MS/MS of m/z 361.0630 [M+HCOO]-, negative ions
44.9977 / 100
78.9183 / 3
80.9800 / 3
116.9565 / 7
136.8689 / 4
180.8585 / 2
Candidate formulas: C13H17ClN2O3S (-0.1 ppm), C11H10F6N2O2 (+0.5 ppm), C11H19ClFO5P (+1.7 ppm), C12H9FN8S (-2.2 ppm), C8H18Cl2N6OS (+2.6 ppm); 39 CHNOPSFCl formulas within 5 ppm. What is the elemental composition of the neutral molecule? C13H17ClN2O3S. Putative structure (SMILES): O=S(=O)(C1CC1)N1CCC(Oc2ccncc2Cl)CC1. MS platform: Orbitrap ID-X. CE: NCE 60%.
